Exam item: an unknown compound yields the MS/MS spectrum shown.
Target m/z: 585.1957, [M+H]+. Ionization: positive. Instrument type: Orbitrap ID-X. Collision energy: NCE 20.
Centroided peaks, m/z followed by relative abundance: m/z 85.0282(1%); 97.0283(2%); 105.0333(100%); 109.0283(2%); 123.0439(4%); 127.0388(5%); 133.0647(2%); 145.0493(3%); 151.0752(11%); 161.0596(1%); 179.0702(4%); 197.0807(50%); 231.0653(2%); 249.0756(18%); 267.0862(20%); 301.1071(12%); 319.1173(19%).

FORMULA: C30H32O12
SMILES: CC12CC(O)C3CC1(OC1OC(COC(=O)c4ccccc4)C(O)C(O)C1O)C3(COC(=O)c1ccccc1)C(=O)O2
NAME: Benzoylalbiflorin
MAIN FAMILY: Paeoniaceae
